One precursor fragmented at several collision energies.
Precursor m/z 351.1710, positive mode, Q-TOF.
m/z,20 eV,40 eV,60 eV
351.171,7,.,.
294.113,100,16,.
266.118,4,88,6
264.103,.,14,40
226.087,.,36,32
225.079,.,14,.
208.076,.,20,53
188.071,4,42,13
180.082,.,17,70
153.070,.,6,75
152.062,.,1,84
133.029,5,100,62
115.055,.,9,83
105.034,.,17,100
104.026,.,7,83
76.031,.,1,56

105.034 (C7H5O+) becomes the base peak at high energy, while 294.113 (C18H16NO3+) holds that role at low energy.
Ion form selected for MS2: [M+H]+. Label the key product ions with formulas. 294.113 C18H16NO3+; 266.118 C17H16NO2+; 264.103 C17H14NO2+; 226.087 C14H12NO2+; 225.079 C14H11NO2+; 208.076 C14H10NO+; 188.071 C11H10NO2+; 180.082 C13H10N+. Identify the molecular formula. C21H22N2O3. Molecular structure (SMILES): Cc1ccc2c(c1)N(C(=O)c1cccc(C(=O)NC3CC3)c1)CC(C)O2.
